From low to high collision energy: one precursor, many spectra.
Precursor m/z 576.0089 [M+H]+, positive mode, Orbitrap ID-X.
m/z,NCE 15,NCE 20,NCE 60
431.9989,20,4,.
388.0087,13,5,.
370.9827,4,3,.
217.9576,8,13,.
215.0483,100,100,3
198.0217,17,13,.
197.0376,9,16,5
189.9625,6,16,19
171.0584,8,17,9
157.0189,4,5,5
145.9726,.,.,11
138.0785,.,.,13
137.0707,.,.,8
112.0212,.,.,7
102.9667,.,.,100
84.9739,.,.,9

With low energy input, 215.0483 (C8H11N2O3S+) is the prominent product ion; with high energy input, 102.9667 (C3H3S2+) is.
formula	C17H17N7O8S4
class	Organoheterocyclic compounds > Lactams > Beta lactams
smiles	COC1(NC(=O)C2SC(=C(C(N)=O)C(=O)O)S2)C(=O)N2C(C(=O)O)=C(CSc3nnnn3C)CSC21
name	cefotetan
